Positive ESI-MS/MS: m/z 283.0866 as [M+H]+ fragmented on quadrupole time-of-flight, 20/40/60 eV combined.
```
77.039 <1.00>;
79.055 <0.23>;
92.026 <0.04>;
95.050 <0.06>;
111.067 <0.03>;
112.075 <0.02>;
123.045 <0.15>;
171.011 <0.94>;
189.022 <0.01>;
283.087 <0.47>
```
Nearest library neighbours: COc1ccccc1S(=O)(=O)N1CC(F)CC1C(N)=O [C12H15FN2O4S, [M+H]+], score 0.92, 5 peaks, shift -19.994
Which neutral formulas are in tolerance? C11H14N4O3S (+2.3 ppm), C6H14F4N4O2S (+7.0 ppm), C10H18O7S (+7.1 ppm); 36 CHNOPSFCl formulas within 10 ppm
Which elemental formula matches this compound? C11H14N4O3S
Anything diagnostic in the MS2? 77.039 = phenyl
Predicted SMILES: CCc1n[nH]c(NS(=O)(=O)c2ccccc2OC)n1
